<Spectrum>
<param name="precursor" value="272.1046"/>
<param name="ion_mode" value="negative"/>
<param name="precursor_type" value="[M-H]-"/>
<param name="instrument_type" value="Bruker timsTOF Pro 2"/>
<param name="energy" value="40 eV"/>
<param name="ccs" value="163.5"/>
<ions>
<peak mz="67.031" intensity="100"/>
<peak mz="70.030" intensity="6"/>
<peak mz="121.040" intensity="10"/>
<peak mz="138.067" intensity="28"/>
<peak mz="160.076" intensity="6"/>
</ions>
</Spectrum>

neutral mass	273.1113
precursor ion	C14H14N3O3-
formula	C14H15N3O3
rdbe	9
groups	carboxylic acid; amide; benzene ring; pyrazole
smiles	O=C(CCn1cccn1)NCc1cccc(C(=O)O)c1
